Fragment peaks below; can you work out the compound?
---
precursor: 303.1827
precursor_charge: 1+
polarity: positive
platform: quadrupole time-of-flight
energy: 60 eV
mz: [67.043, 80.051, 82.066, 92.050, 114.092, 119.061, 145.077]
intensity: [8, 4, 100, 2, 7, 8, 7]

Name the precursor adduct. [M+H]+
Monoisotopic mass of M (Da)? 302.1743
Looking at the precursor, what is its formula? C16H23N4O2+
Exercise: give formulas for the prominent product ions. 145.077 C9H9N2+, 119.061 C7H7N2+, 114.092 C6H12NO+, 82.066 C5H8N+, 67.043 C4H5N+
Any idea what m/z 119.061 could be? C7H7N2+
If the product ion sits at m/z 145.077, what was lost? C7H14N2O2
Proposed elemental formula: C16H22N4O2
Determine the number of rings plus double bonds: 8
Functional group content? amide, methoxy, tertiary amine, pyridine, pyrrolidine, imidazole
Deduced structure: COC1CC(C(=O)NCc2cn3cccc(C)c3n2)N(C)C1
